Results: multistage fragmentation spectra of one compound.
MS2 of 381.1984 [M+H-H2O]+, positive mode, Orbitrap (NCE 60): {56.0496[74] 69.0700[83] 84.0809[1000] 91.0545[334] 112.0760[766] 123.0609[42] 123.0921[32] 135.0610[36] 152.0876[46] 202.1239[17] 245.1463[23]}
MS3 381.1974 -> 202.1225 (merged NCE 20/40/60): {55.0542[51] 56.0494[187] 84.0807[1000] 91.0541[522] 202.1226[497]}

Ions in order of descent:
C23H26FN2O2+ -(C10H10FNO)-> C13H16NO+
{"formula": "C23H27FN2O3", "smiles": "CC(O)(CNC(=O)C1CCCN(C(=O)Cc2ccccc2)C1)c1ccc(F)cc1"}
